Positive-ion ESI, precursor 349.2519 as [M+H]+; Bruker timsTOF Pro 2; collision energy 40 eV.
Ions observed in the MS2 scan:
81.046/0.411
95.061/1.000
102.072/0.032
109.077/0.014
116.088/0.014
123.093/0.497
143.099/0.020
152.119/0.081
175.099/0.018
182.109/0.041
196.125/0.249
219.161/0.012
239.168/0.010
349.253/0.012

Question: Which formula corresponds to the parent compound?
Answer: C18H29FN6
Question: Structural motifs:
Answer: tertiary amine, pyrrolidine, imidazole, pyrazole
Question: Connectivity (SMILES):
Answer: N1(Cc2ccnn2C)CC(F)CC1CN(C)Cc1nccn1C(C)C
